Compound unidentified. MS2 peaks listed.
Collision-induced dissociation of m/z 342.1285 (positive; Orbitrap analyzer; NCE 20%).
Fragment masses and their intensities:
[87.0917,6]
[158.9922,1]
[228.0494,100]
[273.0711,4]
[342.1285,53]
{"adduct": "[M+H]+", "precursor_ion": "C15H21FN3O3S+", "fragments": "273.0711 C11H14FN2O3S+; 228.0494 C10H11FNO2S+; 87.0917 C4H11N2+", "formula": "C15H20FN3O3S", "rdbe": "7", "smiles": "O=C(C1CCCN1S(=O)(=O)c1ccccc1F)N1CCNCC1"}
